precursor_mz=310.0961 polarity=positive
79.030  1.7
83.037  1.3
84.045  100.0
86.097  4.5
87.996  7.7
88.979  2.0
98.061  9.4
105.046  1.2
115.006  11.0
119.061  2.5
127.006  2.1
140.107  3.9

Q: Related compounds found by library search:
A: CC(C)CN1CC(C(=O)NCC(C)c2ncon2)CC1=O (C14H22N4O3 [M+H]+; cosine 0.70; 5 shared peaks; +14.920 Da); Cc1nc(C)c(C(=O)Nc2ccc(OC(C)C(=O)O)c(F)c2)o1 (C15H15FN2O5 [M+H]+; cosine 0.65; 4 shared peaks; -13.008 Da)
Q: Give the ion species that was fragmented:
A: [M+H]+
Q: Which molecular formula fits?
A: C14H16ClN3O3
Q: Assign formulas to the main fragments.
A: 140.107 C8H14NO+; 98.061 C5H8NO+; 86.097 C5H12N+; 84.045 C4H6NO+
Q: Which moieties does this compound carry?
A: lactam, furan, aryl chloride
Q: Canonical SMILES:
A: CC(C)CN1CC(c2nc(-c3ccc(Cl)o3)no2)CC1=O
Q: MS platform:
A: Bruker timsTOF Pro 2
Q: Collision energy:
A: 60 eV
Q: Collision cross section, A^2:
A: 175.5
